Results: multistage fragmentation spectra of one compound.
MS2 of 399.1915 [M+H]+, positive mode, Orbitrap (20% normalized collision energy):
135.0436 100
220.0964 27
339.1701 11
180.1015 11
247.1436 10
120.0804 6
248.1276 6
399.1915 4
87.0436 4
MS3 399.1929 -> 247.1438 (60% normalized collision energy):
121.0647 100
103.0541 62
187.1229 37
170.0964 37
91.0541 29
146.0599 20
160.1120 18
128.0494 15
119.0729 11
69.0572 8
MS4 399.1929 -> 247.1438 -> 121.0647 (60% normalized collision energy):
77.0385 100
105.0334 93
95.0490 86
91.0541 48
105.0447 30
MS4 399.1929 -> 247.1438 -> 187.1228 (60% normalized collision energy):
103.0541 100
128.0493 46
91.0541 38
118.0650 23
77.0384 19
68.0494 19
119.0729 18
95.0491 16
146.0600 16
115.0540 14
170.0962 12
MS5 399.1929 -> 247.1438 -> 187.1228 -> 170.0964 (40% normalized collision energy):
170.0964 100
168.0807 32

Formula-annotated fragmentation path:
C22H27N2O5+ -(C8H8O3)-> C14H19N2O2+ -(C6H10N2O)-> C8H9O+
C22H27N2O5+ -(C8H8O3)-> C14H19N2O2+ -(C2H4O2)-> C12H15N2+ -(H3N)-> C12H12N+
1. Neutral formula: C22H26N2O5
2. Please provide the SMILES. COC(=O)C(Cc1ccccc1)NC(=O)CCCNC(=O)c1cccc(OC)c1
